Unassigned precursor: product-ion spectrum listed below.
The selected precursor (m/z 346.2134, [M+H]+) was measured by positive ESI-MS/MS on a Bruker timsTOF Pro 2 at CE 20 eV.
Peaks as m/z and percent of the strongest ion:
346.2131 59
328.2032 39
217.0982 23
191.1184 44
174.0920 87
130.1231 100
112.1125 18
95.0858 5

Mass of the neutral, [M+H]+ basis: 346.2134 - 1.0073 = 345.2061 Da
27 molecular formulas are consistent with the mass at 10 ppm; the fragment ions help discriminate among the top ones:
C12H27N9OS +0.6 ppm, 72%
C10H29FN7O3P +2.2 ppm, 99%
C19H27N3O3 +2.6 ppm, 100%
best_formula=C19H27N3O3 ppm_error=+2.6 rdbe=8
Annotated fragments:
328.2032 C19H26N3O2+, loss of water (H2O)
217.0982 C12H13N2O2+, loss of C7H15NO
191.1184 C11H15N2O+, loss of C8H13NO2
174.0920 C11H12NO+, loss of C8H16N2O2
130.1231 C7H16NO+, loss of C12H12N2O2
Fragment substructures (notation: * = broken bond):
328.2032 *C1CCCCC1CNC(=O)NCCc1c[nH]c2cccc(OC)c12
217.0982 *C(=O)NCCc1c[nH]c2cccc(OC)c12
191.1184 *NCCc1c[nH]c2cccc(OC)c12
174.0920 *CCc1c[nH]c2cccc(OC)c12
The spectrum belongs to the C19H27N3O3 compound COc1cccc2[nH]cc(CCNC(=O)NCC3CCCCC3O)c12.
